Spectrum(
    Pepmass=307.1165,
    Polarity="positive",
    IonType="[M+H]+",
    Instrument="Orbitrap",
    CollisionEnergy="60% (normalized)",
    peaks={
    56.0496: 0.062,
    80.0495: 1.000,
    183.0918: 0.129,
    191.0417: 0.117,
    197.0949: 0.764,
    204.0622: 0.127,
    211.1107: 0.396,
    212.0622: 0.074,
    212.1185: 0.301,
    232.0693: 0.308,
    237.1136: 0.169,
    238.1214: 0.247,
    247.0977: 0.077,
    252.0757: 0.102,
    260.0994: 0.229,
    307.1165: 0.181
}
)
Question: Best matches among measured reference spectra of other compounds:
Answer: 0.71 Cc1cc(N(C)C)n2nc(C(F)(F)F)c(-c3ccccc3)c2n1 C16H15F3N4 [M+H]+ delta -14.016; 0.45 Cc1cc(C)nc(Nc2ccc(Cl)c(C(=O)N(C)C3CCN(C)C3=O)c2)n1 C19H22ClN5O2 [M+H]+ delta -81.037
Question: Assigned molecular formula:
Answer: C15H13F3N4
Question: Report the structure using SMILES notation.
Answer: CNc1cc(C)nc2c(-c3ccccc3)c(C(F)(F)F)nn12
